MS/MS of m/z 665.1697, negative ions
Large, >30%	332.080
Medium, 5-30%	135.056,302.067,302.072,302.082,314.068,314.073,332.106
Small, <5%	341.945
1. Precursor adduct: [2M-H]-
2. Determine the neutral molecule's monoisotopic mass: 333.0880
3. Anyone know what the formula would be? C16H16ClN3O3
4. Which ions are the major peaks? 332.080 C16H15ClN3O3-; 135.056 C7H7N2O-
5. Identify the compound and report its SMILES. O=C(NC(CO)c1cccc(Cl)c1)c1cc(=O)[nH]c(C2CC2)n1
6. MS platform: Bruker timsTOF Pro 2
7. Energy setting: stepped 20/40/60 eV
8. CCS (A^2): 255.9
